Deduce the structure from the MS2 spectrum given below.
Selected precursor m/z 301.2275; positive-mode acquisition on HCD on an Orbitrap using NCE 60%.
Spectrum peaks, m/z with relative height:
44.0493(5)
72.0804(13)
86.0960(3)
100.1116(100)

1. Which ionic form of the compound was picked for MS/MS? [M+H]+
2. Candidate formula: C19H28N2O
3. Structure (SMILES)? O=C(Nc1c2c(cc3c1CCC3)CCC2)C(C)N(CC)CC
